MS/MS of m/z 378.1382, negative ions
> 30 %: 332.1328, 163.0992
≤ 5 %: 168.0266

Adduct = [M+HCOO]-
Neutral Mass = 333.1401
Candidate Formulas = C16H17F2N5O (-0.4 ppm), C11H17F6N5 (+3.5 ppm), C15H27NO3S2 (-9.7 ppm); 46 CHNOPSFCl formulas within 10 ppm
Formula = C16H17F2N5O
Rdbe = 10
Groups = urea; benzene ring; piperazine; aryl fluoride
Smiles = O=C(NCc1cc(F)ccc1F)N1CCN(c2cccnn2)CC1
Instrument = Bruker timsTOF Pro 2
Collision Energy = 20 eV
Ccs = 190.3
